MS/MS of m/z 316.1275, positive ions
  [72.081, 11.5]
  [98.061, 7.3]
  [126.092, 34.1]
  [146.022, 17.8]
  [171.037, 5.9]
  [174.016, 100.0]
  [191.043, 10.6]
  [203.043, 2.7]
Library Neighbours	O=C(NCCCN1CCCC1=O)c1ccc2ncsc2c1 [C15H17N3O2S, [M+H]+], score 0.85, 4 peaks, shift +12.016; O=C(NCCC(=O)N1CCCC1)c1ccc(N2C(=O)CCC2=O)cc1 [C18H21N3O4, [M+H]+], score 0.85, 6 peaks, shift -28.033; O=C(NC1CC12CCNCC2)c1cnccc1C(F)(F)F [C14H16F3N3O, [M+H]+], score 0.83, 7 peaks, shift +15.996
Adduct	[M+H]+
Formula	C14H16F3N3O2
Rdbe	7
Smiles	C1CCN(C(=O)CCNC(=O)c2cnccc2C(F)(F)F)C1
Name	N-[3-oxo-3-(pyrrolidin-1-yl)propyl]-4-(trifluoromethyl)pyridine-3-carboxamide
Instrument	Bruker timsTOF Pro 2
Collision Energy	40 eV
Ccs	167.7
